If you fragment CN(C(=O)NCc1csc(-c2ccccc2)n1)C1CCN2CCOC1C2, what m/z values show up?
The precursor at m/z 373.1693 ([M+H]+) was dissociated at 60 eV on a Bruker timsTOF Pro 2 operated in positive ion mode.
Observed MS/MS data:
large (> 30 %): 174.0378 [C10H8NS+]	126.0920 [C7H12NO+]	104.0500 | medium (5–30 %): 98.0968 [C6H12N+]	96.0811 [C6H10N+]	85.0532	72.0455 [C3H6NO+]	70.9962	70.0656 [C4H8N+] | small (≤ 5 %): 147.0260	124.0758 [C7H10NO+]	111.0922 [C6H11N2+]	108.0822 [C7H10N+]	98.0605 [C5H8NO+]	86.0616 [C4H8NO+]	84.0817 [C5H10N+]
Collision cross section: 196.9
